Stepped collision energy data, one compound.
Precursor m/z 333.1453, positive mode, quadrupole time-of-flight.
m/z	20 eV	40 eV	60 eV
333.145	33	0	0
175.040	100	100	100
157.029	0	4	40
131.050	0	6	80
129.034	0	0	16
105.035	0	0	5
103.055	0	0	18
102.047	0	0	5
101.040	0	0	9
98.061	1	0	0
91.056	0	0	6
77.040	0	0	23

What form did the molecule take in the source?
[M+H]+
Note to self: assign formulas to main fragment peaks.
175.040 C10H7O3+, 157.029 C10H5O2+, 131.050 C9H7O+, 129.034 C9H5O+, 103.055 C8H7+, 77.040 C6H5+
Anyone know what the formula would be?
C17H20N2O5
Report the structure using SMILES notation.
CC(=O)NCC1CN(Cc2ccc3oc(C(=O)O)cc3c2)CCO1
